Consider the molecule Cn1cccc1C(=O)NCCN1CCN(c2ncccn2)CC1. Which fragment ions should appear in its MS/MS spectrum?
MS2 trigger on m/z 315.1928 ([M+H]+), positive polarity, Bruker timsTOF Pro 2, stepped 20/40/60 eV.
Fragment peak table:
151.0873 100 C8H11N2O+
108.0449 77 C6H6NO+
315.1932 40 C16H23N6O+
80.0500 7 C5H6N+
122.0716 6 C6H8N3+
234.1354 5 C11H16N5O+
148.0873 3 C8H10N3+
Ion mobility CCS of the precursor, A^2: 178.0
